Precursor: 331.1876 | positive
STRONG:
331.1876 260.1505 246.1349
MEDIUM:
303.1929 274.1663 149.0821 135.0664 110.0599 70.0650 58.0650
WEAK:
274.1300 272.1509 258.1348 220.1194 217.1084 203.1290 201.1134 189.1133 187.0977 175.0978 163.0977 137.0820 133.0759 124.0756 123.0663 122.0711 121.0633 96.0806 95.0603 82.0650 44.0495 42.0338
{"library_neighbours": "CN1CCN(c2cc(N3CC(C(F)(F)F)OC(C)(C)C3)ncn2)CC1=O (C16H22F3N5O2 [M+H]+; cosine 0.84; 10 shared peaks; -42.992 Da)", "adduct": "[M+H]+", "formula": "C16H22N6O2", "fragments": "260.1505 C13H18N5O+, 246.1349 C12H16N5O+, 149.0821 C7H9N4+, 70.0650 C4H8N+, 58.0650 C3H8N+", "diagnostic_ions": "70.0650 = pyrrolinium (proline/pyrrolidine immonium)", "smiles": "CN1CCN(c2cc(N3CCC4(CNC(=O)C4)C3)ncn2)CC1=O", "instrument": "Orbitrap ID-X, MSn scans merged into one pseudo-MS2", "collision_energy": "stepped or merged NCE 20/40/45/60"}
